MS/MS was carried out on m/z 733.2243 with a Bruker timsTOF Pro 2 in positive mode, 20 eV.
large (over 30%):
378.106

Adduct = [2M+Na]+
Formula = C18H17N3O5
Rdbe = 12
